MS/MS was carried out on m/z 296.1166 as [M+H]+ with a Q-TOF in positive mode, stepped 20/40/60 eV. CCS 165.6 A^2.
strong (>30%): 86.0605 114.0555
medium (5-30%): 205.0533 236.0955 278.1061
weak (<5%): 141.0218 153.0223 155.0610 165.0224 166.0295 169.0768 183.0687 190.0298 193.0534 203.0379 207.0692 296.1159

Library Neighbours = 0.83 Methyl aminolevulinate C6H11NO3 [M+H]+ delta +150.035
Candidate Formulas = C11H21NO6S (+1.2 ppm), C14H18ClN3O2 (+1.9 ppm), C12H14F5N3 (-5.0 ppm), C20H13N3 (-5.5 ppm); 31 CHNOPSFCl formulas within 10 ppm
Formula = C14H18ClN3O2
Fragments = 205.0533 C11H10ClN2+; 114.0555 C5H8NO2+; 86.0605 C4H8NO+
Smiles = Clc1ccc(NC2CC2)c(NC(=O)CN(C)C(C)=O)c1
